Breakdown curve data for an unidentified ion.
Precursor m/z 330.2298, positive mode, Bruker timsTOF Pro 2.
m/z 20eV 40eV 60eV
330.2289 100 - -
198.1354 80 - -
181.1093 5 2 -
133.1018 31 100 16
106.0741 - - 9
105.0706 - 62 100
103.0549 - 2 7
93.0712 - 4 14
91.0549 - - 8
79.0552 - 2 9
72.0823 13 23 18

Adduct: [M+H]+
Formula: C18H27N5O
Smiles: Cc1cccc(C(C)(C)NC(=O)Nc2cnn(CCN(C)C)c2)c1
